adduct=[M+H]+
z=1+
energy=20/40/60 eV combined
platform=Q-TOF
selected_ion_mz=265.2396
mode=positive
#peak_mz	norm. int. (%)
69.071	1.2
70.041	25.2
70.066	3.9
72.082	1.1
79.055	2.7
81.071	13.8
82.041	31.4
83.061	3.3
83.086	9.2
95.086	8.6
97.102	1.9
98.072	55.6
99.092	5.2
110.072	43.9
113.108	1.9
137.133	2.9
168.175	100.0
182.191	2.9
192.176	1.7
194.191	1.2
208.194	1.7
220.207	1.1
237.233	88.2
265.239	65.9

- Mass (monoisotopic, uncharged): 264.2314
- Give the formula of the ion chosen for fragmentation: C15H29N4+
- Molecular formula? C15H28N4
- Contained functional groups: secondary amine
- 2D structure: CCn1nncc1CNCC1CCC(C(C)C)CC1
